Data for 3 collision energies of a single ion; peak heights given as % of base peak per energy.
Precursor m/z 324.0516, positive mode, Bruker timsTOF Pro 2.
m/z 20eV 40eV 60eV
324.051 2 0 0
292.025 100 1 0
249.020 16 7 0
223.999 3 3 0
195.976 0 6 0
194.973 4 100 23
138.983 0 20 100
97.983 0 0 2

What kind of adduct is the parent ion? [M+H]+. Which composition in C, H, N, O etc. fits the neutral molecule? C12H12F3NO4S. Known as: methyl 1-[({5-[(trifluoromethyl)sulfanyl]furan-2-yl}formamido)methyl]cyclopropane-1-carboxylate. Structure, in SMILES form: COC(=O)C1(CNC(=O)c2ccc(SC(F)(F)F)o2)CC1.
